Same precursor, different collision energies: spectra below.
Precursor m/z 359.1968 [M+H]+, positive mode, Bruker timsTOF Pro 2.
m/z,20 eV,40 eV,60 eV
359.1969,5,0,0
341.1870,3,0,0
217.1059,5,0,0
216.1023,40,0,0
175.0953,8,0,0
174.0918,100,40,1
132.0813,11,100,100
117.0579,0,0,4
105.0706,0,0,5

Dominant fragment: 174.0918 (C11H12NO+) at low energy, 132.0813 (C9H10N+) at high energy.
Main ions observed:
216.1023 C13H14NO2+; 174.0918 C11H12NO+; 132.0813 C9H10N+
What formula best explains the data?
C20H26N2O4
Substance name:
1-[2-(2-acetyl-1,2,3,4-tetrahydroisoquinolin-1-yl)acetamido]cyclohexane-1-carboxylic acid
Elucidated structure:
CC(=O)N1CCc2ccccc2C1CC(=O)NC1(C(=O)O)CCCCC1
